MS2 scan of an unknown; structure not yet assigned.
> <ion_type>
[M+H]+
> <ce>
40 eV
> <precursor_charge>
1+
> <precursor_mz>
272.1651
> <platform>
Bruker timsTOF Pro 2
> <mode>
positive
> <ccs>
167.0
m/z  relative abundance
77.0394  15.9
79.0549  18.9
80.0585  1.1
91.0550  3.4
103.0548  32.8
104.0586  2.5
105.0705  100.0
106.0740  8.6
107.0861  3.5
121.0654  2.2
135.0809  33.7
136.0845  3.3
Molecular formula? C17H21NO2. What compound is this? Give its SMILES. COc1cccc(CNC(CO)c2ccccc2)c1C. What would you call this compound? 2-{[(3-methoxy-2-methylphenyl)methyl]amino}-2-phenylethan-1-ol.
